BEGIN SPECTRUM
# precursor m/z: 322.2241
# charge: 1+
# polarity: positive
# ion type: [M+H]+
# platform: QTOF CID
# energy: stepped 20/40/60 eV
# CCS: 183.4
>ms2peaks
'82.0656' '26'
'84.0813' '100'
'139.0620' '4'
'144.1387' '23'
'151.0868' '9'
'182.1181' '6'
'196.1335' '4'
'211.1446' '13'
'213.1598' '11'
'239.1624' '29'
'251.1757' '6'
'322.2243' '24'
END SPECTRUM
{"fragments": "144.1387 C8H18NO+, 139.0620 C5H7N4O+, 84.0813 C5H10N+, 82.0656 C5H8N+", "formula": "C16H27N5O2", "name": "3-(2-methylpropyl)-4-[1-(piperidin-4-yl)-1H-1,2,3-triazole-4-carbonyl]morpholine", "smiles": "CC(C)CC1COCCN1C(=O)c1cn(C2CCNCC2)nn1"}
